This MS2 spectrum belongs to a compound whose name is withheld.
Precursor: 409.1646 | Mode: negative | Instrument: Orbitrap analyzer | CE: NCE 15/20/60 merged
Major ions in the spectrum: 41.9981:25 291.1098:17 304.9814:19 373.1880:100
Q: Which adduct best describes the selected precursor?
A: [M+Cl]-
Q: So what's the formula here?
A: C19H26N4O4
Q: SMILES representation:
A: COc1ccccc1N1CCC(NC(=O)CN2C(=O)NC(C)(C)C2=O)CC1
